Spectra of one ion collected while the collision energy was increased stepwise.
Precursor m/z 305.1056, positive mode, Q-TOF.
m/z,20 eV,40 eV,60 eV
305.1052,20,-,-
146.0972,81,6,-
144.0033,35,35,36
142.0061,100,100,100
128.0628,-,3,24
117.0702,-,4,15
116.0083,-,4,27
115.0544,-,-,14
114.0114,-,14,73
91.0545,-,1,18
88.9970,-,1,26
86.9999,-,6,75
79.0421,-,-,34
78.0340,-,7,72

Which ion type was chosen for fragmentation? [M+H]+. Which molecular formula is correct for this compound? C16H17ClN2O2. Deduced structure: Cn1cc(Cl)cc1C(=O)N1CCc2ccccc2C1CO.
